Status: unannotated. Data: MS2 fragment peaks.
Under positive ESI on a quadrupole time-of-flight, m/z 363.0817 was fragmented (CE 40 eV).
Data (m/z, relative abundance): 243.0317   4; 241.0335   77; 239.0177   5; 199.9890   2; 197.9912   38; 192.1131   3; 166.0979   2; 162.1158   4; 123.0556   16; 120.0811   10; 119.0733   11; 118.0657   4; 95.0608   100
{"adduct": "[M+H]+", "neutral_mass": "362.0742", "formula": "C16H19BrN4O", "smiles": "Cc1cc(CC(=O)N2CCN(c3cccc(Br)c3)CC2)n[nH]1", "name": "1-[4-(3-bromophenyl)piperazin-1-yl]-2-(5-methyl-1H-pyrazol-3-yl)ethan-1-one"}
